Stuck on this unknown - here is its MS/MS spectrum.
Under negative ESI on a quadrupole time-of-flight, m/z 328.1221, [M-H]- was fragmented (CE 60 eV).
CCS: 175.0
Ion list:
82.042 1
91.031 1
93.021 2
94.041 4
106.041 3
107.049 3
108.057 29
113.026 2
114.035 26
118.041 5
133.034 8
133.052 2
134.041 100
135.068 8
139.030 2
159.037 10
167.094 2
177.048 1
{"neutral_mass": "329.1288", "precursor_ion": "C16H15FN5O2-", "fragments": "159.037 C9H4FN2-, 134.041 C8H5FN-, 133.034 C8H4FN-, 118.041 C6H4N3-, 114.035 C8H4N-, 108.057 C5H6N3-, 106.041 C5H4N3-, 94.041 C4H4N3-", "formula": "C16H16FN5O2", "rdbe": "11", "groups": "amide, methoxy, benzene ring, indole, pyrrolidine, aryl fluoride", "smiles": "COC1CC(c2ncn[nH]2)N(C(=O)c2cc3c(F)cccc3[nH]2)C1", "name": "4-fluoro-2-[(2S,4R)-4-methoxy-2-(1H-1,2,4-triazol-5-yl)pyrrolidine-1-carbonyl]-1H-indole"}
